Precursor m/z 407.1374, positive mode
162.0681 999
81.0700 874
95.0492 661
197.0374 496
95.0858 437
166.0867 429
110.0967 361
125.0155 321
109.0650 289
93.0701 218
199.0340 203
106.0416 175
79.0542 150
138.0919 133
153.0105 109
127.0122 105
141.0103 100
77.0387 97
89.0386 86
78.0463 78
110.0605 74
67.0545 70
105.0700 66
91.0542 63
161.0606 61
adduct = [M+H]+
formula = C20H23ClN2O5
diagnostic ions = 125.0155 = chlorobenzyl
rdbe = 10
smiles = C(Cc1cc(Cl)c2c(c1)OCCO2)NC(=O)CN1C(=O)C2CCCCC2C1=O
instrument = Bruker timsTOF Pro 2
collision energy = 60 eV
ccs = 187.3
